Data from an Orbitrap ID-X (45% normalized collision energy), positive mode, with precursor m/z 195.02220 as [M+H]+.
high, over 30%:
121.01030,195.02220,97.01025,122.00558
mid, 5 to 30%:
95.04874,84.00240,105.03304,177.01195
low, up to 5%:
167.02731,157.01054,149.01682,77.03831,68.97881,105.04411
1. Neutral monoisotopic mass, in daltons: 194.0150
2. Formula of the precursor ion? C8H7N2O2S+
3. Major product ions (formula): 177.01195 C8H5N2OS+; 167.02731 C7H7N2OS+; 149.01682 C7H5N2S+; 84.00240 C4H4S+
4. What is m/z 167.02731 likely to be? C7H7N2OS+
5. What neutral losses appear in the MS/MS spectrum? H2O (water) to 177.01195; CO (carbon monoxide) to 167.02731; CH2O2 (formic acid (or H2O + CO)) to 149.01682
6. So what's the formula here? C8H6N2O2S
7. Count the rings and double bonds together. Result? 7
8. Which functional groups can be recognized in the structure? carboxylic acid; thiophene; pyrazole
9. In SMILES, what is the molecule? O=C(O)c1cc(-c2cccs2)[nH]n1
